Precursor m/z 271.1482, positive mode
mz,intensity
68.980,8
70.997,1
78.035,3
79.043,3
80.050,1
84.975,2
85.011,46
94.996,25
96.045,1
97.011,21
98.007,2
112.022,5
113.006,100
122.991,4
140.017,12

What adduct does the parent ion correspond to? [M+H]+. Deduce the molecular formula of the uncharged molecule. C13H22N2O2S. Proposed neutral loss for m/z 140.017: C7H17NO. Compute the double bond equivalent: 4. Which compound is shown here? 5-({[(3S)-2-hydroxy-2,4-dimethylpentan-3-yl]amino}methyl)thiophene-3-carboxamide. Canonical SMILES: OC(C)(C)C(NCc1cc(C(N)=O)cs1)C(C)C. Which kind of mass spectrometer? Bruker timsTOF Pro 2. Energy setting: 60 eV. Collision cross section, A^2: 167.5.
